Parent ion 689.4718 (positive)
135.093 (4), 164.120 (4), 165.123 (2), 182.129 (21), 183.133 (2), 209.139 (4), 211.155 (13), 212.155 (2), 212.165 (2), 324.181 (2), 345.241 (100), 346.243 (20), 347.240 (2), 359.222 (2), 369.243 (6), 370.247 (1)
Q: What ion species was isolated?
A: [2M+H]+
Q: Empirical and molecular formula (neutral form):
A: C18H28N6O
Q: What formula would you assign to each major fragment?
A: 345.241 C18H29N6O+; 211.155 C10H19N4O+; 209.139 C10H17N4O+; 182.129 C9H16N3O+; 135.093 C8H11N2+
Q: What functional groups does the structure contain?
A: secondary amine; tertiary amine; morpholine; imidazole; pyrimidine
Q: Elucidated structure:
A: Cc1ncc(C(C)NCC2OCCN(C)C2c2cncn2C)c(C)n1
Q: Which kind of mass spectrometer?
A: Bruker timsTOF Pro 2
Q: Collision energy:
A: 20/40/60 eV combined
Q: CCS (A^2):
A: 259.3
